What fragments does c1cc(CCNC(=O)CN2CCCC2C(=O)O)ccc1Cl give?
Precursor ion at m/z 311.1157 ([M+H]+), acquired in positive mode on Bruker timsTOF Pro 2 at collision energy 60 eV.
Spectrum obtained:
Ion m/z, intensity (%)
70.065, 33
77.038, 2
80.050, 6
82.065, 68
84.081, 3
100.076, 100
103.055, 18
116.062, 2
125.016, 4
128.071, 23
139.032, 25
CCS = 167.6
